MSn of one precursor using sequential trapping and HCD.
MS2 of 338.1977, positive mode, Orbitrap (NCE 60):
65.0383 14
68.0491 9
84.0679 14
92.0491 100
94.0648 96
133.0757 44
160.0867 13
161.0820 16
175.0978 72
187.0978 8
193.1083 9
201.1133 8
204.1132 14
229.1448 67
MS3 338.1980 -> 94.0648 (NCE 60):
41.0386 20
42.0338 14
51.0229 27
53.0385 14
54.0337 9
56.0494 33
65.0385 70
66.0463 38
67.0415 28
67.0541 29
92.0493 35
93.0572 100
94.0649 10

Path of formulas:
C19H24N5O+ -(C13H16N4O)-> C6H8N+
1. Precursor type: [M+H]+
2. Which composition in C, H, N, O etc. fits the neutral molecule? C19H23N5O
3. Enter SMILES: Cc1cc(C(=O)N2CCN(Cc3cccnc3)CC2)nc(C2CC2)n1
